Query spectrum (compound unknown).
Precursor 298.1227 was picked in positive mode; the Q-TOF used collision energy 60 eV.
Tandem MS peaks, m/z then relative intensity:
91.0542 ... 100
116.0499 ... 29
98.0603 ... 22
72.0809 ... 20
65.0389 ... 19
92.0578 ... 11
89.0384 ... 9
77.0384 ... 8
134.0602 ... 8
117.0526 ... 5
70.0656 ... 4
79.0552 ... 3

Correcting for [M+H]+, the parent compound comes out at 298.1227 - 1.0073 = 297.1154 Da.
Taking C13H19N3O3S from the 31 candidates at 10 ppm (+2.4 ppm error, RDBE 6).
Going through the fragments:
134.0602 C8H8NO+, loss of C5H12N2O2S
116.0499 C8H6N+, loss of C5H14N2O3S
98.0603 C5H8NO+, loss of C8H12N2O2S
91.0542 C7H7+, loss of C6H13N3O3S; benzyl/tropylium
89.0384 C7H5+, loss of C6H15N3O3S
77.0384 C6H5+, loss of C7H15N3O3S; phenyl
72.0809 C4H10N+, loss of C9H10N2O3S
Fragment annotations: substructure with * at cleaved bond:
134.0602 *C(=O)NCc1cccc(*)c1
98.0603 *C(=O)N1CCCC1
91.0542 *Cc1cccc(*)c1
89.0384 *Cc1cccc(*)c1
Solution: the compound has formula C13H19N3O3S and SMILES CNS(=O)(=O)c1cccc(CNC(=O)N2CCCC2)c1.
